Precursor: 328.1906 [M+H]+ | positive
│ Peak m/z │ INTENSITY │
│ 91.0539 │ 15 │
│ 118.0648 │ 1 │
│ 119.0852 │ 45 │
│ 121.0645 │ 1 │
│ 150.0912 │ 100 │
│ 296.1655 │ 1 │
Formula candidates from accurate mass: C20H25NO3 (-0.4 ppm), C11H27FN5O3P (-0.7 ppm), C13H25N7OS (-2.5 ppm); 15 CHNOPSFCl formulas within 5 ppm. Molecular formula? C20H25NO3. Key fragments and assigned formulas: 150.0912 C9H12NO+; 119.0852 C9H11+; 91.0539 C7H7+. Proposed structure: CCC(C(=O)NCC(OC)c1ccccc1OC)c1ccccc1. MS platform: Orbitrap ID-X. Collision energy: 30% (normalized).
